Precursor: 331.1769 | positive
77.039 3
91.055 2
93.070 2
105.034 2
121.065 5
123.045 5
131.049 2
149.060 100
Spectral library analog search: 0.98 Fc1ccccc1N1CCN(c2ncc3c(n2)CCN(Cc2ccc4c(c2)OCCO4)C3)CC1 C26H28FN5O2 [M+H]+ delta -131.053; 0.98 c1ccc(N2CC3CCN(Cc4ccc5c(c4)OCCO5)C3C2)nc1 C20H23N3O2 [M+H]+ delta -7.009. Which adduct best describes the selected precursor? [M+H]+. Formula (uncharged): C17H22N4O3. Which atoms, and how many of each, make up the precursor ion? C17H23N4O3+. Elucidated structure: COC1CN(Cc2ccc3c(c2)OCCO3)CC1c1cn(C)nn1. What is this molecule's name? 4-[(3S,4S)-1-[(2,3-dihydro-1,4-benzodioxin-6-yl)methyl]-4-methoxypyrrolidin-3-yl]-1-methyl-1H-1,2,3-triazole. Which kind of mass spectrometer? Bruker timsTOF Pro 2. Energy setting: 40 eV. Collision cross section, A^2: 180.4.
